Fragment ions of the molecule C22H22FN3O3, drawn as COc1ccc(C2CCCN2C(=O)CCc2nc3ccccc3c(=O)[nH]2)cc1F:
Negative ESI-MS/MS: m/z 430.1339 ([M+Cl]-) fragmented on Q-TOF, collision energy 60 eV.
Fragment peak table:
strong (above 30% of base peak): 171.0560 [C10H7N2O-] | medium (5-30%): 116.0375,172.0633,178.0683 [C10H9FNO-],192.0502,199.0482 | weak (below 5%): 144.0324,171.0892,172.0503,199.0534
